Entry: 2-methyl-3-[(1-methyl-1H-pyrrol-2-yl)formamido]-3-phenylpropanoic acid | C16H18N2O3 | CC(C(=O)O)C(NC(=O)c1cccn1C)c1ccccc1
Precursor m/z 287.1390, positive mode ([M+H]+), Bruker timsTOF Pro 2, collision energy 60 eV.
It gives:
abundant (30-100%): 108.0448
less abundant (5-30%): 80.0500, 79.0550, 77.0398, 91.0548, 82.0657
low abundance (0-5%): 115.0543, 107.0496, 117.0714
